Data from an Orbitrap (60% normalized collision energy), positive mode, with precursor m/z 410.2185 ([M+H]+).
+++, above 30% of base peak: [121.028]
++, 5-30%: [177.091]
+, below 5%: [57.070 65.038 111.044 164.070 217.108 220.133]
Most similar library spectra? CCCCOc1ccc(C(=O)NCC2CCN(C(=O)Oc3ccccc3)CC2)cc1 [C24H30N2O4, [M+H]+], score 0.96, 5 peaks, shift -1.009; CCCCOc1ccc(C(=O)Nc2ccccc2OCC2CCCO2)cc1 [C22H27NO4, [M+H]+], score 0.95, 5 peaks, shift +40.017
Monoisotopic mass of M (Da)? 409.2114
Formulas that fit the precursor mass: C22H27N5O3 (-0.4 ppm), C14H29ClFN9O2 (-1.1 ppm), C11H30ClF2N9O3 (-3.9 ppm), C20H32N3O4P (-4.4 ppm); 34 CHNOPSFCl formulas within 5 ppm
Give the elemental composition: C22H27N5O3
Major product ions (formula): 177.091 C11H13O2+; 121.028 C7H5O2+
Structural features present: amide, benzene ring, pyrazole
SMILES: CCCCOc1ccc(C(=O)NCCn2nc(-n3nc(C)cc3C)ccc2=O)cc1
